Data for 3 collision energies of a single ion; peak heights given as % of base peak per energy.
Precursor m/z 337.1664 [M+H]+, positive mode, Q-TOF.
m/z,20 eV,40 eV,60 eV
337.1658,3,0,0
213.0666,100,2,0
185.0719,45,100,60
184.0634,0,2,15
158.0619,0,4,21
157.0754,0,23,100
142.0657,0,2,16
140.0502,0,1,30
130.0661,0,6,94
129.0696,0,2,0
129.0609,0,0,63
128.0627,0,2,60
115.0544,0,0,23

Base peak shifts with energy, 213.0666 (C12H9N2O2+) first, then 157.0754 (C10H9N2+) at the top of the ramp.
{"fragments": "213.0666 C12H9N2O2+; 185.0719 C11H9N2O+; 184.0634 C11H8N2O+; 157.0754 C10H9N2+", "formula": "C19H20N4O2", "smiles": "N#CC1(CNC(=O)Cn2nc(-c3ccccc3)ccc2=O)CCCC1"}
